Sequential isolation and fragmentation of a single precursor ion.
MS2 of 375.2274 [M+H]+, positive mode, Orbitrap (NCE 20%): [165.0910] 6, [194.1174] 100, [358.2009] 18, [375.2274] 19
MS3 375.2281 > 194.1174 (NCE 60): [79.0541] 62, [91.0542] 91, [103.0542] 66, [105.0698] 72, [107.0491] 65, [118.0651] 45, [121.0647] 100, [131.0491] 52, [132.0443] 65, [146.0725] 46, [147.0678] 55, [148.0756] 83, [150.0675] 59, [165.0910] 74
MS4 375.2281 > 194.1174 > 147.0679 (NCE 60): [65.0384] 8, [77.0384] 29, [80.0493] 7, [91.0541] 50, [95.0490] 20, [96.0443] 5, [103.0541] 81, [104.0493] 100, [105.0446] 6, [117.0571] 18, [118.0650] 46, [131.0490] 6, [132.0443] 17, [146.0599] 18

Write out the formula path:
C21H31N2O4+ -(C10H15NO2)-> C11H16NO2+ -(C2H7O)-> C9H9NO+
- Chemical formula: C21H30N2O4
- Structure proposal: COc1cc(CCN)c(Cc2cc(OC)c(OC)cc2CCN)cc1OC
